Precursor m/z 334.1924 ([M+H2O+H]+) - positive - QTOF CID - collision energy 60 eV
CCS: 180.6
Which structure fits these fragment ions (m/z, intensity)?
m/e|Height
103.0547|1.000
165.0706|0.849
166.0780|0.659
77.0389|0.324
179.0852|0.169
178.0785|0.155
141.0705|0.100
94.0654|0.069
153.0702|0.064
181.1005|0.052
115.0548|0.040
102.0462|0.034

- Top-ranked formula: C18H22FN3O
- Proposed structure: Cc1n[nH]c(C)c1C(C)C(=O)N1CCc2cc(F)ccc2C1C
